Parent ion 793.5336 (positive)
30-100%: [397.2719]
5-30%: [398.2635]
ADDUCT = [2M+H]+
NEUTRAL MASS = 396.2638
FORMULA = C22H32N6O
SMILES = O=C(NCCc1nnc2n1CCCCC2)NC1CCN(Cc2ccccc2)CC1
INSTRUMENT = Bruker timsTOF Pro 2
COLLISION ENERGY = 20 eV
